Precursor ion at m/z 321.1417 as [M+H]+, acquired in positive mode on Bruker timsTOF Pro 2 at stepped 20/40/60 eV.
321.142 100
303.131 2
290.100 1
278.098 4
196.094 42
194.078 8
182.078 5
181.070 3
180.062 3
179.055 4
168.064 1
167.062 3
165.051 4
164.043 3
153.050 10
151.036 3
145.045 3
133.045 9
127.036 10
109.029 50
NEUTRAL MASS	320.1336
CANDIDATE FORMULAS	C17H18F2N2O2 (+2.5 ppm), C7H19F3N8OS (-3.2 ppm), C11H20N4O7 (+3.8 ppm), C16H20N2O5 (-8.7 ppm), C10H23F3N4S2 (+8.7 ppm); 45 CHNOPSFCl formulas within 10 ppm
FORMULA	C17H18F2N2O2
FRAGMENTS	278.098 C15H14F2NO2+, 196.094 C11H12F2N+, 194.078 C11H10F2N+, 182.078 C10H10F2N+, 165.051 C10H7F2+, 153.050 C9H7F2+, 127.036 C7H5F2+, 109.029 C6H5O2+
SMILES	c1cc(C)c(C(=O)NC2CCN(C)C2c2ccc(F)c(F)c2)o1
